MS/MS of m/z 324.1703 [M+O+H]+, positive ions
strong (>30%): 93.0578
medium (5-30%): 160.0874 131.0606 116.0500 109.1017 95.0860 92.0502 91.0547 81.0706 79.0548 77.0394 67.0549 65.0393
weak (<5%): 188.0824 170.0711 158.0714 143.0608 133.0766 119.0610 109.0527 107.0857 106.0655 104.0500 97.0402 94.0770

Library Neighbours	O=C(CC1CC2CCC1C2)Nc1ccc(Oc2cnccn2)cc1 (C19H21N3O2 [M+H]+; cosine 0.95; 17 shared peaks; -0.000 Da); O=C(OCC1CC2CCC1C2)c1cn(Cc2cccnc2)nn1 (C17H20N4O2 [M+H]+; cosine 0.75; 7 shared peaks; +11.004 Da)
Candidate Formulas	C19H21N3O (-1.2 ppm), C16H22FN3O2 (-4.9 ppm), C13H26ClN3O3 (+6.0 ppm); 15 CHNOPSFCl formulas within 10 ppm
Formula	C16H22FN3O2
Smiles	O=C(NCC1CCN(c2ccc(F)cc2)C1)C1CC(O)CN1
Instrument	Bruker timsTOF Pro 2
Collision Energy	60 eV
Ccs	189.0
